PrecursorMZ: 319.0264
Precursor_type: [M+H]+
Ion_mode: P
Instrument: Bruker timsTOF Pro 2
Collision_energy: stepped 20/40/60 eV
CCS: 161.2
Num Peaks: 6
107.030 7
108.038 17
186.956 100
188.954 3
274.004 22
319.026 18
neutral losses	CH3NO (formamide (or NH3 + CO)) to 274.004
formula	C12H13BrF2N2O
rdbe	6
smiles	NC(=O)C1CC(F)CN1Cc1ccc(Br)c(F)c1
